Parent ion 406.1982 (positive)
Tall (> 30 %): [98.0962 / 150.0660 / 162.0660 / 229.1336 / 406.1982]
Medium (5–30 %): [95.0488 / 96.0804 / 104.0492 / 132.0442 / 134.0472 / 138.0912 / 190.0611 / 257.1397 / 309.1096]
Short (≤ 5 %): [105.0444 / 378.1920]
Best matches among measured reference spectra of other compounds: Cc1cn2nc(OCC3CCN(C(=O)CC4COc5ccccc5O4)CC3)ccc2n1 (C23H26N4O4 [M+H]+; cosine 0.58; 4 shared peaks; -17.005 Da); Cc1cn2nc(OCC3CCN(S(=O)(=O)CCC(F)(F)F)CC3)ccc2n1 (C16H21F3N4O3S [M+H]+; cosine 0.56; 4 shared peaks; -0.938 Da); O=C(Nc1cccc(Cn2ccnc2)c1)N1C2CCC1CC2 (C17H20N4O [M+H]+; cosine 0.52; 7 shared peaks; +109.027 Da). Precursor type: [M+H]+. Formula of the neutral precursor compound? C21H23N7O2. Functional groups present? amide; benzene ring; piperidine; imidazole. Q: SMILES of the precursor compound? Cc1cn2nc(OCC3CCN(C(=O)Cn4nnc5ccccc54)CC3)ccc2n1. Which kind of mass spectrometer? Orbitrap ID-X. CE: stepped or merged NCE 20/30/60.
